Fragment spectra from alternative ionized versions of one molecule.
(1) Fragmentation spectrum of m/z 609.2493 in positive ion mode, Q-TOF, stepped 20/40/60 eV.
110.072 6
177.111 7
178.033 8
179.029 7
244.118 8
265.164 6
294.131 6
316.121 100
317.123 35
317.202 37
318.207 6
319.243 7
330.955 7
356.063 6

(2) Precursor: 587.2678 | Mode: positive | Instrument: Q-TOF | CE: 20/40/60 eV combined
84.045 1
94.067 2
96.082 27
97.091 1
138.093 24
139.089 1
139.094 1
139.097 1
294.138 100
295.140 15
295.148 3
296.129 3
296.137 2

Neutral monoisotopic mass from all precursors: 293.1300 from 609.2493 as [2M+Na]+; 293.1303 from 587.2678 as [2M+H]+.
Question: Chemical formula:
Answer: C13H19N5OS
Question: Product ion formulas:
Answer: from the [2M+H]+ precursor, 294.138 C13H20N5OS+, 138.093 C8H12NO+, 96.082 C6H10N+
Question: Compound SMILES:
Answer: CC(C)(C)c1cnc(CSc2nnc(N)n2C2CC2)o1
Question: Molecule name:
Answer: 5-{[(5-tert-butyl-1,3-oxazol-2-yl)methyl]sulfanyl}-4-cyclopropyl-4H-1,2,4-triazol-3-amine
